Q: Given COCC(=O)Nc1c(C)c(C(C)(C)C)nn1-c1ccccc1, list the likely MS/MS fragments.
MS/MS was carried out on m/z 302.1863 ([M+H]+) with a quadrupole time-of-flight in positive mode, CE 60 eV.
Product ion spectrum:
major [>30%]: 77.0389 [C6H5+] 106.0654 119.0608 130.0656 132.0689 [C8H8N2+] 157.0765 [C10H9N2+] 158.0828 [C10H10N2+] 159.0906 [C10H11N2+] 174.1027 [C10H12N3+] 186.1029 [C11H12N3+] 214.1338 [C13H16N3+] 226.1340 [C14H16N3+]
Collision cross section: 174.8
